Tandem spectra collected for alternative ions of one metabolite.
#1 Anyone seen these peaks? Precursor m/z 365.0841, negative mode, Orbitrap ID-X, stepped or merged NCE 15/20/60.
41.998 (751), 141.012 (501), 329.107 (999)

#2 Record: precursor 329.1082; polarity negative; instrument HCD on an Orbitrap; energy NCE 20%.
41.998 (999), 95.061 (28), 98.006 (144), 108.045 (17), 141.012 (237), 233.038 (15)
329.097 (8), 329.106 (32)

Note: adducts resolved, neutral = 330.1147 from 365.0841 as [M+Cl]-, 330.1155 from 329.1082 as [M-H]-.
1. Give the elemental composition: C16H18N4O2S
2. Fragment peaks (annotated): from the [M+Cl]- precursor, 329.107 C16H17N4O2S-; 141.012 C5H5N2OS-; 41.998 CNO-
3. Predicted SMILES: Cc1cc(C)n(C(CNC(=O)Nc2cccs2)c2ccco2)n1
